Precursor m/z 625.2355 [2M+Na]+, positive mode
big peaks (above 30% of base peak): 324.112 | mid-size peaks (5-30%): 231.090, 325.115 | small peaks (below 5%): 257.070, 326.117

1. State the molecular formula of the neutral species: C16H16FN3O2
2. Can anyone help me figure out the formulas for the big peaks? 324.112 C16H16FN3NaO2+; 231.090 C11H13FN2NaO+
3. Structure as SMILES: O=C(NC1CCN(Cc2ccc(F)cc2)C1=O)c1ccc[nH]1
4. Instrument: Bruker timsTOF Pro 2
5. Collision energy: 40 eV
6. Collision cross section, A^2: 239.6
